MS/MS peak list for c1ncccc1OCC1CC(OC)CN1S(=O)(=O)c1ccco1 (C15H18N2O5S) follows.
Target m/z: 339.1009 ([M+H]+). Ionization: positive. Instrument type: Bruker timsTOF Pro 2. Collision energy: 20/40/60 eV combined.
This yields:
Peak m/z  Abundance  Annotation
80.0502  0.08  C5H6N+
96.0449  0.21  C5H6NO+
98.0607  0.18  C5H8NO+
111.0445  0.95  C6H7O2+
113.0840  0.21  C6H11NO+
120.0813  0.07  C8H10N+
130.9802  0.15  C4H3O3S+
148.0763  0.09  C9H10NO+
212.0384  0.11  C9H10NO3S+
226.0175  0.11  C9H8NO4S+
244.0644  0.51  C10H14NO4S+
339.1014  1.00  C15H19N2O5S+
Ion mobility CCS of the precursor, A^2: 169.3
